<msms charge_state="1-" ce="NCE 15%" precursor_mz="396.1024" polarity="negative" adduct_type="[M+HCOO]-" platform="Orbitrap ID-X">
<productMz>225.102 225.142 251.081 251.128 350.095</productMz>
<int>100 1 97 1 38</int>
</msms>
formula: C19H17N3O2S
smiles: Cc1ccccc1C(=O)Nc1ccccc1NC(=O)Nc1cccs1
